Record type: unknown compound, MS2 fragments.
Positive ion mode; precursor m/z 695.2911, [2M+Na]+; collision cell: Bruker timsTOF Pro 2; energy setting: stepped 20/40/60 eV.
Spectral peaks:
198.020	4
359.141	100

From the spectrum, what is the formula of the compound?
C17H24N2O3S
2D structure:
CN(CC1(c2ccccc2)CC1)C(=O)NCC1CCCS1(=O)=O
Putative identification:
1-[(1,1-dioxo-1lambda6-thiolan-2-yl)methyl]-3-methyl-3-[(1-phenylcyclopropyl)methyl]urea
